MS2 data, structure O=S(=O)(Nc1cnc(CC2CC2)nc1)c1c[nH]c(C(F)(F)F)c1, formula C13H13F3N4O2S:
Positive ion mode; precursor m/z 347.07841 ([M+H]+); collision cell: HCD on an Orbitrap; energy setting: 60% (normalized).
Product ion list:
Dominant (> 30 %): [107.06069 [C6H7N2+] 108.05592 [C5H6N3+] 109.06377 121.07645 [C7H9N2+] 122.08422 [C7H10N2+] 134.07173 [C7H8N3+] 148.08748 [C8H10N3+] 149.09540]
Intermediate (5–30 %): [81.04488 [C4H5N2+] 82.05272 95.06065 [C5H7N2+] 106.04028 [C5H4N3+] 119.06084 [C7H7N2+] 121.06418 122.07183 [C6H8N3+] 150.01662]
Minor (≤ 5 %): [54.03399 95.04799 [C4H5N3+] 120.05615 [C6H6N3+] 133.06389]
